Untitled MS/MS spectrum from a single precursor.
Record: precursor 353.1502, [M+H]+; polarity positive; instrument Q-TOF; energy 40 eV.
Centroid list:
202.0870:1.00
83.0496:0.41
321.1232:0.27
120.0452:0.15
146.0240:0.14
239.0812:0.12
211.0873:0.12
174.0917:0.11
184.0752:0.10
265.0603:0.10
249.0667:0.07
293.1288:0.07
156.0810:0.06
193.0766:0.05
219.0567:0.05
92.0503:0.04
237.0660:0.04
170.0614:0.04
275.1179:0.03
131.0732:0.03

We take [M+H]+, so the intact neutral weighs 353.1502 - 1.0073 = 352.1429 Da.
10 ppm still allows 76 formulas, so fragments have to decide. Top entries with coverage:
C13H20N8O2S -0.2 ppm, 91%
C20H20N2O4 +1.8 ppm, 100%
C15H21ClN6O2 +4.2 ppm, 91%
C14H21N6O3P +4.7 ppm, 97%
C18H17FN6O -5.3 ppm, 97%
Best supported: C20H20N2O4, mass error +1.8 ppm, RDBE 12.
Product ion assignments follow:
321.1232 C19H17N2O3+, loss of methanol (CH4O)
239.0812 C14H11N2O2+, loss of C6H10O2
211.0873 C13H11N2O+, loss of C7H10O3
202.0870 C12H12NO2+, loss of C8H9NO2
184.0752 C12H10NO+, loss of C8H11NO3
174.0917 C11H12NO+, loss of C9H9NO3
146.0240 C8H4NO2+, loss of C12H17NO2
120.0452 C7H6NO+, loss of C13H15NO3
83.0496 C5H7O+, loss of C15H14N2O3
Which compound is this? methyl 3-[3-(2-methylcyclopropaneamido)benzamido]benzoate, C20H20N2O4, SMILES COC(=O)c1cccc(NC(=O)c2cccc(NC(=O)C3CC3C)c2)c1.
Closely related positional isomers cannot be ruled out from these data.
